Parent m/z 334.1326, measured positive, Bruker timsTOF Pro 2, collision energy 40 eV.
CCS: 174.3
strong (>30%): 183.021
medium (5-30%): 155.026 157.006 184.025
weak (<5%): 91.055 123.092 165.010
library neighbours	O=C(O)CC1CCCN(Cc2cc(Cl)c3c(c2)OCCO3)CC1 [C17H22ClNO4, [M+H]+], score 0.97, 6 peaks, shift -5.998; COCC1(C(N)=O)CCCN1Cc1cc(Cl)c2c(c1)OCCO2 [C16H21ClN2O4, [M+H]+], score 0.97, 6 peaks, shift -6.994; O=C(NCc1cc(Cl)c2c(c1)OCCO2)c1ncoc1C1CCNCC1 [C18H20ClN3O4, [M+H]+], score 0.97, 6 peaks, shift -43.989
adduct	[M+H]+
neutral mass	333.1244
formula	C17H20ClN3O2
fragments	183.021 C9H8ClO2+, 165.010 C9H6ClO+, 157.006 C7H6ClO2+, 155.026 C8H8ClO+
diagnostic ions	91.055 = benzyl/tropylium
groups	secondary amine, benzene ring, imidazole, aryl chloride
smiles	Clc1cc(CNCC2CCCn3ccnc32)cc2c1OCCO2
name	[(8-chloro-2,3-dihydro-1,4-benzodioxin-6-yl)methyl]({5H,6H,7H,8H-imidazo[1,2-a]pyridin-8-yl}methyl)amine
